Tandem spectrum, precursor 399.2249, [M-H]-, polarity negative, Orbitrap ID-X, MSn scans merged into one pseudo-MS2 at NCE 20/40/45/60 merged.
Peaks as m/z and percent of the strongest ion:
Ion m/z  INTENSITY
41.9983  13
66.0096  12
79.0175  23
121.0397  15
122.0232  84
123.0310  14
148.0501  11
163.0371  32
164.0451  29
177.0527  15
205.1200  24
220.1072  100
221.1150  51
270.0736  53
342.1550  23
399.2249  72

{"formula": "C19H28N8O2", "smiles": "CCCCNc1nc(N)c2[nH]c(=O)n(Cc3ccc(OCCN(C)C)nc3)c2n1"}
